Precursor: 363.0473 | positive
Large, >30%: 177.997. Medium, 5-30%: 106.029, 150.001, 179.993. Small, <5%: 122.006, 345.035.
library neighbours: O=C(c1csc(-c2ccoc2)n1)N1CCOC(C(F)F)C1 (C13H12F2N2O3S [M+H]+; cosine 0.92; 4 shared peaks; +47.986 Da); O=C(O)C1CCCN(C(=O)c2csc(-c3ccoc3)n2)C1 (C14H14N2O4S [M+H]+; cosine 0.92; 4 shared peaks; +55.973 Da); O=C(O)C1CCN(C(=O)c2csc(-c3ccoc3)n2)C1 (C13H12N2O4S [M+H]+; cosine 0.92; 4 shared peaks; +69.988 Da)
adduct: [M+H]+
formula: C16H14N2O4S2
smiles: Cc1cc(NC(=O)c2csc(-c3ccoc3)n2)ccc1S(C)(=O)=O
instrument: Bruker timsTOF Pro 2
collision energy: 40 eV
ccs: 187.0
